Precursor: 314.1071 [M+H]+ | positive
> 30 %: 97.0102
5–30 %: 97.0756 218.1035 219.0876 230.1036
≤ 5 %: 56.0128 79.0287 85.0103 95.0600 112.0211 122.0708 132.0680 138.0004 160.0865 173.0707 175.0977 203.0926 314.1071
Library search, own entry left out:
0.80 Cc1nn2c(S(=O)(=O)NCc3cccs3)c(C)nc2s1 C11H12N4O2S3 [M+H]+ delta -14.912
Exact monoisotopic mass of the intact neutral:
313.0997
Molecular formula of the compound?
C15H15N5OS
Annotation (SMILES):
c1(CNC(=O)c2ccc(-n3nc(C)cc3C)nn2)cccs1
Instrument:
Orbitrap ID-X
Which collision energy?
NCE 45%
